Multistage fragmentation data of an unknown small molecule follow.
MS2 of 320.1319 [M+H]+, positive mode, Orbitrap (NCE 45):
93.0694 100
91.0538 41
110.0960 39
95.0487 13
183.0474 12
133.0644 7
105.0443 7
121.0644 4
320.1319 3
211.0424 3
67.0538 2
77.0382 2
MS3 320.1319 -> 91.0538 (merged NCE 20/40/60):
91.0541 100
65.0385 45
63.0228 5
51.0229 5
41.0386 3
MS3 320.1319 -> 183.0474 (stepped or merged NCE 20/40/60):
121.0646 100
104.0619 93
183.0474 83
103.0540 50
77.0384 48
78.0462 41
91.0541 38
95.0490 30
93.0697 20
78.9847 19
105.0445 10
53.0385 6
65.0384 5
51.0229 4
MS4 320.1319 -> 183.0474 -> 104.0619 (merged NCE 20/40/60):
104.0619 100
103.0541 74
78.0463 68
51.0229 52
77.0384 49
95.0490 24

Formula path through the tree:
C17H22NO3S+ -(C10H15NO3S)-> C7H7+
C17H22NO3S+ -(C8H11NO)-> C9H11O2S+ -(CH3O2S)-> C8H8+
formula: C17H21NO3S
smiles: CS(=O)(=O)c1ccc(CCC(=O)N2C3C=CCC2CC3)cc1
